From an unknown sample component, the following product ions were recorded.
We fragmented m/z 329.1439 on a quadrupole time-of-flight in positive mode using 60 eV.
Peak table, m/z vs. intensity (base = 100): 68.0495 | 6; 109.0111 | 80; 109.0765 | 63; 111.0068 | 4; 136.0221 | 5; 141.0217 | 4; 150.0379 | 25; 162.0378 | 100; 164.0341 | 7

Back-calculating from [M+H]+, 329.1439 - 1.0073 yields a neutral mass of 328.1366 Da.
formula_candidates=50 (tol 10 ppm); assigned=C17H20N4OS; error=+2.6 ppm; rdbe=10
Product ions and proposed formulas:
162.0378 C9H8NS+, loss of C8H13N3O
150.0379 C8H8NS+, loss of C9H13N3O
136.0221 C7H6NS+, loss of C10H15N3O
109.0765 C6H9N2+, loss of C11H12N2OS
68.0495 C4H6N+, loss of C13H15N3OS
Substructure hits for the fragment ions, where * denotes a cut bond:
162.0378 *CCc1nc2ccccc2s1
150.0379 *Cc1nc2ccccc2s1
136.0221 *c1nc2ccccc2s1
109.0765 *Cc1cn(C)nc1C
Conclusion: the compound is Cc1nn(C)cc1CCC(=O)NCCc1nc2ccccc2s1, formula C17H20N4OS.
